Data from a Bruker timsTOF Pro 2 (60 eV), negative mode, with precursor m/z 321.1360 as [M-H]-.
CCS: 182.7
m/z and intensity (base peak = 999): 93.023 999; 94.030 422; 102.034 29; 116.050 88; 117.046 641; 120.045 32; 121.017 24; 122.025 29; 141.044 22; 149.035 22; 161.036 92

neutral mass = 322.1430
candidate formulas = C12H23ClF4N2O (-0.7 ppm), C18H18N4O2 (+0.9 ppm), C16H23N2O3P (-4.2 ppm), C10H23ClN8S (-6.9 ppm), C14H14N10 (+9.3 ppm); 40 CHNOPSFCl formulas within 10 ppm
formula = C18H18N4O2
fragments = 161.036 C8H5N2O2-, 117.046 C7H5N2-, 116.050 C8H6N-, 94.030 C5H4NO-
smiles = O=C(c1ccc(O)nc1)N1CCCN(c2ccccc2C#N)CC1
